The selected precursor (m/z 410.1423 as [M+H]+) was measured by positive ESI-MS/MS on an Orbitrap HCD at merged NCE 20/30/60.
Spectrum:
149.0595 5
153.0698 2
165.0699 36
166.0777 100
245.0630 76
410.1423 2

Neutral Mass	409.1348
Precursor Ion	C23H24NO4S+
Fragments	245.0630 C14H13O2S+, 166.0777 C13H10+, 165.0699 C13H9+
Formula	C23H23NO4S
Rdbe	13
Groups	amide; methoxy; benzene ring
Smiles	COc1ccc(C)cc1C(=O)NC(c1ccccc1)c1cccc(S(C)(=O)=O)c1
